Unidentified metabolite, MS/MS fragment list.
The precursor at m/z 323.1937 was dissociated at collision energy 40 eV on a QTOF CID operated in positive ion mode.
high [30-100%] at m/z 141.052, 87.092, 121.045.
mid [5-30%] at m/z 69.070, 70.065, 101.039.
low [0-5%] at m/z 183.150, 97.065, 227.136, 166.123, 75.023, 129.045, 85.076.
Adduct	[M+H]+
Formula	C18H24F2N2O
Name	1-cyclopentanecarbonyl-N-[1-(3,5-difluorophenyl)ethyl]pyrrolidin-3-amine
Smiles	CC(NC1CCN(C(=O)C2CCCC2)C1)c1cc(F)cc(F)c1
